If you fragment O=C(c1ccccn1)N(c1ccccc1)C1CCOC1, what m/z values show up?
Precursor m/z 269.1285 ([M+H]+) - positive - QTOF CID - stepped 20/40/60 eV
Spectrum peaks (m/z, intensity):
strong (>30%): 269.129 [C16H17N2O2+] 78.034 [C5H4N+]
medium (5-30%): 199.087 [C12H11N2O+] 181.077 [C12H9N2+] 146.097 [C10H12N+] 106.030 [C6H4NO+]
weak (<5%): 241.098 [C14H13N2O2+] 223.088 [C14H11N2O+] 118.066 [C8H8N+] 104.050 [C7H6N+] 77.039 [C6H5+]
